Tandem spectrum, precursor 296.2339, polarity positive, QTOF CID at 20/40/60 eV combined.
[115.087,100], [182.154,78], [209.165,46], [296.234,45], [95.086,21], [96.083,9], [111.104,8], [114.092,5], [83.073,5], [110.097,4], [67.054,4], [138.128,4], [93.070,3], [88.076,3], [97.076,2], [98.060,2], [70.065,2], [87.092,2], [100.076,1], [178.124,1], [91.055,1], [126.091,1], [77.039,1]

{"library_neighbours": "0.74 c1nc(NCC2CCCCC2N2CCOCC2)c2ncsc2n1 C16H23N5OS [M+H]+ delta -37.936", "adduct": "[M+H]+", "neutral_mass": "295.2260", "formula": "C16H29N3O2", "fragments": "209.165 C12H21N2O+; 182.154 C11H20NO+; 115.087 C5H11N2O+; 111.104 C7H13N+; 95.086 C7H11+", "smiles": "CC(NC1CCN(C)C1=O)C1(N2CCOCC2)CCCC1"}
